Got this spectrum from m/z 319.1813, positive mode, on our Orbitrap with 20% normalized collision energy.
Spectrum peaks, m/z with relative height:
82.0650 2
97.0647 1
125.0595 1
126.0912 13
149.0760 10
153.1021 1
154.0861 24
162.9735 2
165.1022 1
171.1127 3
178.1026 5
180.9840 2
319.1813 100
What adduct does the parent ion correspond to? [M+H]+. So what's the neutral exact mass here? 318.1744. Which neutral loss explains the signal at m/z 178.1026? C7H11NO2. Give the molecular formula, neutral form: C18H23FN2O2. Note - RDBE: 8. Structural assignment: O=C(NCC1(c2ccc(F)cc2)CC1)C12CNCC1CCOC2.
